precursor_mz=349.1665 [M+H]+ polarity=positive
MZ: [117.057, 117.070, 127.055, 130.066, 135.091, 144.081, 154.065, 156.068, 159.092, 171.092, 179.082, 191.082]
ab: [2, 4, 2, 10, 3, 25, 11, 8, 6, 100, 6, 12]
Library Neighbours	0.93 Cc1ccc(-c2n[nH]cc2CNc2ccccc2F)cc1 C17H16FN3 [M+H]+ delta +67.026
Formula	C20H20N4O2
Fragments	191.082 C10H11N2O2+, 179.082 C9H11N2O2+, 171.092 C11H11N2+, 159.092 C10H11N2+, 156.068 C10H8N2+, 154.065 C11H8N+, 130.066 C9H8N+
Smiles	Cc1cccc(-c2[nH]ncc2CNc2ccc(N3CCOC3=O)cc2)c1
Instrument	Bruker timsTOF Pro 2
Collision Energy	40 eV
Ccs	180.4
